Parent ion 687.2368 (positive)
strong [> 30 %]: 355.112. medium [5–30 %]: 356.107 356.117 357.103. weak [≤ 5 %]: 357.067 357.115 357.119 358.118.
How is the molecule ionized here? [2M+Na]+. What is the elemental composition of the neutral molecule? C14H24N2O3S2. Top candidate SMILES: CCC(C)C(NS(C)(=O)=O)C(=O)NC(C)Cc1cccs1. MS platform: Bruker timsTOF Pro 2. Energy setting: 60 eV. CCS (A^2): 252.1.
